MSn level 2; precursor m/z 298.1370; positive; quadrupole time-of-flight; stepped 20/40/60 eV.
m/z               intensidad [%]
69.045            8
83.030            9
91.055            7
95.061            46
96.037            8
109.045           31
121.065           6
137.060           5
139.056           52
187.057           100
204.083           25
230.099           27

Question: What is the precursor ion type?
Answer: [M+H]+
Question: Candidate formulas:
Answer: C14H17F2N3O2 (+2.8 ppm), C19H20ClN (+4.4 ppm), C13H19N3O5 (-9.2 ppm); 24 CHNOPSFCl formulas within 10 ppm
Question: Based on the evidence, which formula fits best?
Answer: C14H17F2N3O2
Question: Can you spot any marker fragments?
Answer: 91.055 = benzyl/tropylium
Question: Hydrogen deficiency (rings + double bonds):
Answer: 7
Question: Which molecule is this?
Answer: {[2-(difluoromethoxy)-5-methoxyphenyl]methyl}[1-(1H-imidazol-2-yl)ethyl]amine
Question: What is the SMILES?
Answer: CC(NCc1cc(OC)ccc1OC(F)F)c1ncc[nH]1
